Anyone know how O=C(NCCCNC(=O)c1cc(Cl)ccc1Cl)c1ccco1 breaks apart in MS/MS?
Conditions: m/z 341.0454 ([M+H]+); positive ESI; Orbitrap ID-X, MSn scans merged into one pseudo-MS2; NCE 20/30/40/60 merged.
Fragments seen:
74.015:12[C6H2+] 86.963:9 94.029:4[C5H4NO+] 95.013:100[C5H3O2+] 108.984:46[C6H2Cl+] 124.039:20[C6H6NO2+] 128.002:5 144.961:8[C6H3Cl2+] 151.086:11[C8H11N2O+] 152.071:56[C8H10NO2+] 162.971:7 172.956:92[C7H3Cl2O+] 172.967:39 201.982:5[C8H6Cl2NO+] 230.014:66[C10H10Cl2NO+] 341.045:20[C15H15Cl2N2O3+]
